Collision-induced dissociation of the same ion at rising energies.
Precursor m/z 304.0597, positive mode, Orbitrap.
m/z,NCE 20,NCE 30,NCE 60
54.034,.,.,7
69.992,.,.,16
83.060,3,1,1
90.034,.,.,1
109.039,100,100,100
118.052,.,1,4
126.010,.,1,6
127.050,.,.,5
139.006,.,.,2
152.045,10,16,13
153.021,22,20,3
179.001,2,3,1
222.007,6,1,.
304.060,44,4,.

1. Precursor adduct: [M+H]+
2. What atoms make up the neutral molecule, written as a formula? C13H10ClN5O2
3. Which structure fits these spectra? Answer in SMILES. Cn1nccc1C(=O)Nc1nnc(-c2ccccc2Cl)o1
